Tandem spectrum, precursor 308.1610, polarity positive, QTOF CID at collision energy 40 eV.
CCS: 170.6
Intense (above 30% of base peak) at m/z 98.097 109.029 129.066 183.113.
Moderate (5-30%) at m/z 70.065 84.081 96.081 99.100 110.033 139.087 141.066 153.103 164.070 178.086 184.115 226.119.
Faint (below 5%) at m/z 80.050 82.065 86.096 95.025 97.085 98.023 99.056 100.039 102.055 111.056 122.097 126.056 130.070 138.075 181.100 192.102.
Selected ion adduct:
[M+H]+
Based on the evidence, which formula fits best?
C15H21N3O4
Key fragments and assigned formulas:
183.113 C9H15N2O2+, 178.086 C10H12NO2+, 139.087 C7H11N2O+, 129.066 C5H9N2O2+, 109.029 C6H5O2+, 98.097 C6H12N+, 96.081 C6H10N+, 84.081 C5H10N+
How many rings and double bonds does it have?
7
Propose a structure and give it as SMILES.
Cc1ccoc1C(=O)NC1CCN(CC2COC(=O)N2)CC1
